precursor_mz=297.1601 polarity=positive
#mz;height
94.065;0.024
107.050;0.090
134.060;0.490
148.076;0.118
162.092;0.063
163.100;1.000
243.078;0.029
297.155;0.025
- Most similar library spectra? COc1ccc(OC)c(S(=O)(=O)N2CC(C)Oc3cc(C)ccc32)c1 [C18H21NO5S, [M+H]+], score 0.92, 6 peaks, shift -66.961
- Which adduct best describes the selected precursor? [M+H]+
- What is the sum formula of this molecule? C18H20N2O2
- Which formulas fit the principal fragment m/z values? 163.100 C10H13NO+, 148.076 C9H10NO+, 134.060 C8H8NO+
- What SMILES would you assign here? Cc1ccc2c(c1)OC(C)CN2Cc1ccc(C(N)=O)cc1
- Instrument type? Bruker timsTOF Pro 2
- CE: 20/40/60 eV combined
- CCS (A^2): 164.1
